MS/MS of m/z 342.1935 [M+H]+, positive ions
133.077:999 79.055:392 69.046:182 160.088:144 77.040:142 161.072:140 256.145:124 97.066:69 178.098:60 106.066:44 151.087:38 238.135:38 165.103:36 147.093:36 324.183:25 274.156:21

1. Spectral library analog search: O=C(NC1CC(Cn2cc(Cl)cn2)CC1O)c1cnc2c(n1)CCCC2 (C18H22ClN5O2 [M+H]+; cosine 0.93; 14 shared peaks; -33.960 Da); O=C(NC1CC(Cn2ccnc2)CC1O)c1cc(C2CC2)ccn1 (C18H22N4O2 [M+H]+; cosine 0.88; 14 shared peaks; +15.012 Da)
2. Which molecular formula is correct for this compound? C18H23N5O2
3. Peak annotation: 160.088 C9H10N3+; 133.077 C8H9N2+; 79.055 C6H7+; 77.040 C6H5+; 69.046 C3H5N2+
4. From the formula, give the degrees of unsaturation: 10
5. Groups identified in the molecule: amide; alcohol; pyrazole
6. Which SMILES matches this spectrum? O=C(NC1CC(Cn2cccn2)CC1O)c1cnc2c(n1)CCCC2
7. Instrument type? Bruker timsTOF Pro 2
8. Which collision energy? 40 eV
9. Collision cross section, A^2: 187.2
